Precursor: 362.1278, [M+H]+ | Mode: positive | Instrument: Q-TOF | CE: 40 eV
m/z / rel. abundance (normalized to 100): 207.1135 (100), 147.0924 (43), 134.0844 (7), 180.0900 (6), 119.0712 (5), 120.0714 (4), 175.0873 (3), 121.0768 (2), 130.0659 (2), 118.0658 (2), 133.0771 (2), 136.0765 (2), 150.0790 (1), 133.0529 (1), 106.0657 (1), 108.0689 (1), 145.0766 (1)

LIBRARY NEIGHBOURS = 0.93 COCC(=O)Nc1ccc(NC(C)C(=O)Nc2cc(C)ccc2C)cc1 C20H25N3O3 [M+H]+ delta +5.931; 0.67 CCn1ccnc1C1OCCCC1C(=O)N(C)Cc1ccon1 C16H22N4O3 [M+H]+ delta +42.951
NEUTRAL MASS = 361.1193
FORMULA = C18H20ClN3O3
FRAGMENTS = 207.1135 C11H15N2O2+; 147.0924 C9H11N2+; 134.0844 C8H10N2+
SMILES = c1(NC(=O)COC)ccc(NC(C)C(=O)Nc2ccccc2Cl)cc1
NAME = N-(2-chlorophenyl)-2-{[4-(2-methoxyacetamido)phenyl]amino}propanamide
